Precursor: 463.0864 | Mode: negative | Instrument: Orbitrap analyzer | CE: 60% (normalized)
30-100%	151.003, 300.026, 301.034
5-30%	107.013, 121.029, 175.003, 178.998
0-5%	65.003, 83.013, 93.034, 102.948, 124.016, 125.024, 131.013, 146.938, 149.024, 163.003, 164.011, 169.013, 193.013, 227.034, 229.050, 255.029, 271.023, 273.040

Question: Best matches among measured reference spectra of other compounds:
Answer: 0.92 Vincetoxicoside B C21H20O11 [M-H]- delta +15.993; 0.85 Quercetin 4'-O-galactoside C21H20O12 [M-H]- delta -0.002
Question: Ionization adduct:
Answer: [M-H]-
Question: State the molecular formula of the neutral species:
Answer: C21H20O12
Question: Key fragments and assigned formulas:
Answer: 301.034 C15H9O7-; 300.026 C15H8O7-; 273.040 C14H9O6-; 175.003 C9H3O4-; 164.011 C8H4O4-; 151.003 C7H3O4-; 107.013 C6H3O2-; 65.003 C4HO-
Question: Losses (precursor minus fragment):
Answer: C6H10O5 (an anhydrohexose) to 301.034
Question: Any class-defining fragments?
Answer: 151.003 = flavonoid A-ring RDA ion (1,3A-)
Question: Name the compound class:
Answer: Phenylpropanoids and polyketides / Flavonoids
Question: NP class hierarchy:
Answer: Shikimates and Phenylpropanoids; Flavonoids
Question: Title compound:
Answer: Quercimeritrin
Question: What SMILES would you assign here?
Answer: O=c1c(O)c(-c2ccc(O)c(O)c2)oc2cc(OC3OC(CO)C(O)C(O)C3O)cc(O)c12
Question: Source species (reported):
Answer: Salix purpurea, Salix pentandroides, Salix caprea and others
